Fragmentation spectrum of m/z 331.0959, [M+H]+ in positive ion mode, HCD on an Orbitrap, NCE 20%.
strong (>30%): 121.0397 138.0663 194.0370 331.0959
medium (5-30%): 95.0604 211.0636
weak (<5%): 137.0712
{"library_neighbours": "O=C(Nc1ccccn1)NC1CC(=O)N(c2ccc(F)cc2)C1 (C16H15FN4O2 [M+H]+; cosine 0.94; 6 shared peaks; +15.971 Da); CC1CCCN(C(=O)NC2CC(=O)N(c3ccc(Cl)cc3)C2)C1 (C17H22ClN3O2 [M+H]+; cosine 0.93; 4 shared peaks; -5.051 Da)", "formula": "C16H15ClN4O2", "smiles": "O=C(Nc1cccnc1)NC1CC(=O)N(c2ccc(Cl)cc2)C1"}
